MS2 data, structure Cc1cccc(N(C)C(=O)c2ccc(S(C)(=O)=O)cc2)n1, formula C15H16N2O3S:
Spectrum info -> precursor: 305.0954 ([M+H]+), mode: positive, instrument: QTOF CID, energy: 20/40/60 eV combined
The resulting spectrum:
* 196.0433  100 C9H10NO2S+
* 305.0958  80 C15H17N2O3S+
* 121.0292  53
* 183.0116  52 C8H7O3S+
* 117.0580  49 C8H7N+
* 93.0340  15
* 133.0530  13 C8H7NO+
* 105.0577  11 C7H7N+
* 77.0388  7 C6H5+
* 198.0402  7
* 92.0263  6
* 65.0389  4
* 90.0465  4
* 104.0268  4 C7H4O+
* 76.0310  3 C6H4+
* 120.0212  3
* 185.0082  2
* 116.0502  2 C8H6N+
